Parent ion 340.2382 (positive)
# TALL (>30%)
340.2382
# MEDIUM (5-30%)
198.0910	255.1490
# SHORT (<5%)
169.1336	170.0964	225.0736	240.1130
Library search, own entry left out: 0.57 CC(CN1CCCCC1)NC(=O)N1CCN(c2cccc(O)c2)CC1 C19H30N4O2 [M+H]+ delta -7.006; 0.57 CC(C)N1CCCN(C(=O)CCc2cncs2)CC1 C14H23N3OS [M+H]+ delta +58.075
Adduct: [M+H]+
Empirical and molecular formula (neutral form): C21H29N3O
Which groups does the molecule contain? amide; tertiary amine; benzene ring; piperidine
Which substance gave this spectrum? 2-[1-(4-METHYLPHENYL)-1H-PYRROL-2-YL]-N-[3-(PIPERIDIN-1-YL)PROPYL]ACETAMIDE
Structure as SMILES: C(C(=O)NCCCN1CCCCC1)c1cccn1-c1ccc(C)cc1
MS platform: Orbitrap ID-X
Which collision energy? NCE 20
